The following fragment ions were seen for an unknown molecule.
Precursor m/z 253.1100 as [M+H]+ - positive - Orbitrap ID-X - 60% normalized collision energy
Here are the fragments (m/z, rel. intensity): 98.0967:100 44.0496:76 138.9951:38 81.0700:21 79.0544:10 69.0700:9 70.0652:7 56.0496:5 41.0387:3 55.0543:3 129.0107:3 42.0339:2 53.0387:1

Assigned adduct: [M+H]+. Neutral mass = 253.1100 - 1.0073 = 252.1027 Da.
Mass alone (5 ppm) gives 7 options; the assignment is C13H17ClN2O, error -0.9 ppm, RDBE 6.
Can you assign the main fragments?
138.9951 C7H4ClO+, loss of C6H14N2
98.0967 C6H12N+, loss of C7H6ClNO
81.0700 C6H9+, loss of C7H9ClN2O
79.0544 C6H7+, loss of C7H11ClN2O
44.0496 C2H6N+, loss of C11H12ClNO
Suggested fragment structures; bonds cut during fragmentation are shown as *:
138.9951 *C(=O)c1cccc(Cl)c1
98.0967 *C1CCCNCC1
79.0544 *c1cccc(*)c1
The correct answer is N-(Azepan-4-yl)-3-chlorobenzamide, C13H17ClN2O, SMILES O=C(NC1CCCNCC1)c1cccc(Cl)c1.
